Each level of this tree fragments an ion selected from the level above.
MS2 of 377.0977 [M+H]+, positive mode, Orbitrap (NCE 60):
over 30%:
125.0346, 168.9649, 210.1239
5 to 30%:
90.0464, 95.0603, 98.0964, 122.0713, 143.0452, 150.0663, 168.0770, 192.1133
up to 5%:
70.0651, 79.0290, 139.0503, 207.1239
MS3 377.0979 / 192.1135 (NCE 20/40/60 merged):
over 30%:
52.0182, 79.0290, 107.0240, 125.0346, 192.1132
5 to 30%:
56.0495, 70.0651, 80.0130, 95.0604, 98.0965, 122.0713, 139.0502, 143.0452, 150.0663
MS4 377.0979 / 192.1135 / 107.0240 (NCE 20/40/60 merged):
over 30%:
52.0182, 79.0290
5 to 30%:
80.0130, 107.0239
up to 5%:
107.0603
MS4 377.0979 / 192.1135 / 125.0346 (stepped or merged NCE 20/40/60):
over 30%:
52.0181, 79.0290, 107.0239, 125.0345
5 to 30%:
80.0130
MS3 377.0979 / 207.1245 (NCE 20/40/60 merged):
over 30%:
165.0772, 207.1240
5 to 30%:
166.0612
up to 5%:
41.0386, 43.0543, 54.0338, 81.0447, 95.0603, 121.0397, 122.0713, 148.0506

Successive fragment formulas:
C17H22BrN4O+, minus C7H8BrN gives C10H14N3O+, minus C5H11N gives C5H3N2O+
C17H22BrN4O+, minus C7H7Br gives C10H15N4O+
Question: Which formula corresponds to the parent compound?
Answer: C17H21BrN4O
Question: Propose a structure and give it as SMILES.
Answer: CCCN1CCn2cc(C(=O)NCc3ccc(Br)cc3)nc2C1
Question: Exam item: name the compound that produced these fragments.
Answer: N-[(4-BROMOPHENYL)METHYL]-7-PROPYL-5H,6H,7H,8H-IMIDAZO[1,2-A]PYRAZINE-2-CARBOXAMIDE
